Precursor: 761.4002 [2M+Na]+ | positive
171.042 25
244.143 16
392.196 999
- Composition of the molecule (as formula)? C21H27N3O3
- Which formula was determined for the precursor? C42H54N6NaO6+
- Groups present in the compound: amide; phenol; benzene ring; pyrrolidine
- Enter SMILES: CCc1ccc(O)c(C(=O)N2CC3CCCC3(c3nc(C(C)C)no3)C2)c1
- MS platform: Bruker timsTOF Pro 2
- CE: 40 eV
- CCS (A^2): 281.0
